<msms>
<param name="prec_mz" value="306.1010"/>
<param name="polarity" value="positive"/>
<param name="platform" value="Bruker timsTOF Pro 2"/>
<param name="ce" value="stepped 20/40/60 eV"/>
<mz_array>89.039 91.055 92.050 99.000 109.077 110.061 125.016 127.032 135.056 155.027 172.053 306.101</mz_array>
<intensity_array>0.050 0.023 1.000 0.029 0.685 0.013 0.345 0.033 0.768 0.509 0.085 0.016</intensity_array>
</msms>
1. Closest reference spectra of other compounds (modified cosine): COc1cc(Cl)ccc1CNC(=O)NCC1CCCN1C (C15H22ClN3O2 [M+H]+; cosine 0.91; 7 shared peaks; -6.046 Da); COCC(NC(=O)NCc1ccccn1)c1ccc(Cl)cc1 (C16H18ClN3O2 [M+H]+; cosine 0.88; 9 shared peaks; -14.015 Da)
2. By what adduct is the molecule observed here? [M+H]+
3. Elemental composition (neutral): C15H16ClN3O2
4. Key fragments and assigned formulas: 172.053 C8H11ClNO+; 155.027 C8H8ClO+; 135.056 C7H7N2O+; 127.032 C7H8Cl+; 125.016 C7H6Cl+; 109.077 C6H9N2+; 92.050 C6H6N+; 89.039 C7H5+
5. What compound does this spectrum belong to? 3-[(2-chloro-6-methoxyphenyl)methyl]-1-[(pyridin-2-yl)methyl]urea
6. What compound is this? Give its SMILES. COc1cccc(Cl)c1CNC(=O)NCc1ccccn1
